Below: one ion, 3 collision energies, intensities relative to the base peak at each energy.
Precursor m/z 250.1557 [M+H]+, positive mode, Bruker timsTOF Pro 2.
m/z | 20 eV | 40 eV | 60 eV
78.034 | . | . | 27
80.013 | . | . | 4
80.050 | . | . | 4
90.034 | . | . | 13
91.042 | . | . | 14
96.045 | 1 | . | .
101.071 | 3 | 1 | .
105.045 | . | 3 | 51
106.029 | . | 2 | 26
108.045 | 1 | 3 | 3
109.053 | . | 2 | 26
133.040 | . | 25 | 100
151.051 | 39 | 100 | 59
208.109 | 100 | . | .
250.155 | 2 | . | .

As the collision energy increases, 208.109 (C10H14N3O2+) gives way to 133.040 (C7H5N2O+) as the dominant ion.
1. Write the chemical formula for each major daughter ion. 208.109 C10H14N3O2+; 151.051 C7H7N2O2+; 133.040 C7H5N2O+; 109.053 C6H7NO+; 106.029 C6H4NO+; 105.045 C6H5N2+; 91.042 C6H5N+; 90.034 C6H4N+
2. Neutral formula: C13H19N3O2
3. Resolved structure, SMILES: CC(C)Oc1ccc(CNC(=O)N2CCC2)cn1
4. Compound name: N-{[6-(propan-2-yloxy)pyridin-3-yl]methyl}azetidine-1-carboxamide
